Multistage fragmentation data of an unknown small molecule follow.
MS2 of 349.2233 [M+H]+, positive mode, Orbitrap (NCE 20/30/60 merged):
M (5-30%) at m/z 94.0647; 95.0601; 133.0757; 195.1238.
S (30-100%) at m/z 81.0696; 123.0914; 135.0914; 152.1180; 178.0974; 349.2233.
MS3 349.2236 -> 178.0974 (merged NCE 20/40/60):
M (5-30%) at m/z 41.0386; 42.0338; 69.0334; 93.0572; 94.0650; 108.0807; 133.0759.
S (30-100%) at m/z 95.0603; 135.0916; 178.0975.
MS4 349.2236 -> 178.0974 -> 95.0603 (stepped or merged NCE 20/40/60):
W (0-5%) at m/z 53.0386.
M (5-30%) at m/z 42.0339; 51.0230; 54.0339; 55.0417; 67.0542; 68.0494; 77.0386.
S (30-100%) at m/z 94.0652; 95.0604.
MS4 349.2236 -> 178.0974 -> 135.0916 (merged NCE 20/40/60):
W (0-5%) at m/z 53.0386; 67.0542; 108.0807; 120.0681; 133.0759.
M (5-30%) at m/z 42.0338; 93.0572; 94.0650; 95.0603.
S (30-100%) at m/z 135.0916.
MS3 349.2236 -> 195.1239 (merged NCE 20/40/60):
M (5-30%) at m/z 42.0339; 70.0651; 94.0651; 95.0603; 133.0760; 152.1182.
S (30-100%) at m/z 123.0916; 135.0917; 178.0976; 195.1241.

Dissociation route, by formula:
C18H29N4O3+ -(C9H17NO2)-> C9H12N3O+ -(C4H5NO)-> C5H7N2+
C18H29N4O3+ -(C9H17NO2)-> C9H12N3O+ -(CHNO)-> C8H11N2+
C18H29N4O3+ -(C9H14O2)-> C9H15N4O+
Formula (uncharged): C18H28N4O3
Structural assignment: O=C(OCC)C1CCC(NC(=O)N2CCC(c3cnn(C)c3)C2)CC1
